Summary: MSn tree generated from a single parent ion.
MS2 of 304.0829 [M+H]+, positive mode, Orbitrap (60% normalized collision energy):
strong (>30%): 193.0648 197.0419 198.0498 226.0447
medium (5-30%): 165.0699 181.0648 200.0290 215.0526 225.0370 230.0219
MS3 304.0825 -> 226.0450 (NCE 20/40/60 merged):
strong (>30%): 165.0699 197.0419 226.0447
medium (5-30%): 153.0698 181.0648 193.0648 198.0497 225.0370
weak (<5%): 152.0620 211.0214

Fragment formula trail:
C16H18NOS2+ -(C2H8NS)-> C14H10OS+
Q: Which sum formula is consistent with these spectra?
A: C16H17NOS2
Q: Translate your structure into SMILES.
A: Cc1sc(CN(C)C)c2c1C(=O)c1ccccc1CS2
